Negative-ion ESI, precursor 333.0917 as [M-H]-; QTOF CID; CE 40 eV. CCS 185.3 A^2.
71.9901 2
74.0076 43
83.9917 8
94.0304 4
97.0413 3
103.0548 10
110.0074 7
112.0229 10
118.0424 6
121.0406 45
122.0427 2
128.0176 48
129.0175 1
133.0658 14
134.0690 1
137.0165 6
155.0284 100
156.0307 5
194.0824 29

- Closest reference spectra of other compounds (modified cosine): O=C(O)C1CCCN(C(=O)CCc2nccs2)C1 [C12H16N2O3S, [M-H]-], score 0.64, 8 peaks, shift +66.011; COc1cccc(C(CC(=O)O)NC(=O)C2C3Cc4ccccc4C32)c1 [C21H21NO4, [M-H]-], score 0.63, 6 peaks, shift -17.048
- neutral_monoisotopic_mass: 334.0987
- Empirical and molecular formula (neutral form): C16H18N2O4S
- SMILES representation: COc1ccc(C(CC(=O)O)NC(=O)CCc2nccs2)cc1
- Proposed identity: 3-(4-methoxyphenyl)-3-[3-(1,3-thiazol-2-yl)propanamido]propanoic acid
